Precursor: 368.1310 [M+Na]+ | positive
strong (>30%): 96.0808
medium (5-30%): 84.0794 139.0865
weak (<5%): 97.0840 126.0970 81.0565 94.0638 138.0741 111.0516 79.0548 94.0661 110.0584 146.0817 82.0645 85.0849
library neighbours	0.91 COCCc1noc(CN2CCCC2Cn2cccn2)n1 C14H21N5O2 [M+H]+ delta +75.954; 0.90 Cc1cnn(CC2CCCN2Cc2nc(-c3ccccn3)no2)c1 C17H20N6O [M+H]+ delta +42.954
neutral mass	345.1413
candidate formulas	C14H18F3N5O2 (+1.5 ppm), C15H23NO8 (-1.7 ppm), C18H26Cl2FN (-2.5 ppm), C13H22F3NO6 (+5.4 ppm), C13H24N5O2PS (+8.5 ppm); 57 CHNOPSFCl formulas within 10 ppm
formula	C14H18F3N5O2
fragments	139.0865 C7H11N2O+, 96.0808 C6H10N+, 84.0794 C5H10N+
groups	tertiary amine; piperidine; trifluoromethyl
name	1-[(5-ethyl-1,3,4-oxadiazol-2-yl)methyl]-2-[5-(2,2,2-trifluoroethyl)-1,3,4-oxadiazol-2-yl]piperidine
smiles	n1nc(CN2CCCCC2c2nnc(CC(F)(F)F)o2)oc1CC
instrument	Bruker timsTOF Pro 2
collision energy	60 eV
ccs	184.6
